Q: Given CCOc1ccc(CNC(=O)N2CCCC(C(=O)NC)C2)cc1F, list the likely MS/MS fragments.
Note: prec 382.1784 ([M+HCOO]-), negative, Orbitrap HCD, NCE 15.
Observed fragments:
**LARGE** 44.9976,336.1714
**MEDIUM** 141.1024
**SMALL** 382.1768
